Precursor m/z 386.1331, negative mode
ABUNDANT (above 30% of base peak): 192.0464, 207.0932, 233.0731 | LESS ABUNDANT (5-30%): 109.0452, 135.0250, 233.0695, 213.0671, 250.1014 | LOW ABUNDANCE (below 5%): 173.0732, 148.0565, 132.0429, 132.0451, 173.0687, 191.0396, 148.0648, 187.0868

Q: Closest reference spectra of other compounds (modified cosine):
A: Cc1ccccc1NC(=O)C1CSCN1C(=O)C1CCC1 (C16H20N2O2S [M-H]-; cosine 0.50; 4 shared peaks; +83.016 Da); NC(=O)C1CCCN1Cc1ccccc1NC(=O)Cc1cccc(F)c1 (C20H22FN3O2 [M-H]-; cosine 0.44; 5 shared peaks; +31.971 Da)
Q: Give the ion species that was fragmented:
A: [M-H]-
Q: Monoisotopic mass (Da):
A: 387.1394
Q: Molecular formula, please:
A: C20H19F2N3O3
Q: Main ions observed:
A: 233.0731 C12H10FN2O2-, 213.0671 C12H9N2O2-, 192.0464 C10H7FNO2-, 135.0250 C8H4FO-, 109.0452 C7H6F-
Q: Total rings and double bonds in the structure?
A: 12
Q: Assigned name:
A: 2-(3-fluorophenyl)-N-{2-[2-(2-fluorophenyl)-3-oxopiperazin-1-yl]-2-oxoethyl}acetamide
Q: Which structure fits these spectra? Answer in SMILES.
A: O=C(Cc1cccc(F)c1)NCC(=O)N1CCNC(=O)C1c1ccccc1F
Q: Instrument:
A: Bruker timsTOF Pro 2
Q: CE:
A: 20 eV
Q: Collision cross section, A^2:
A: 186.2
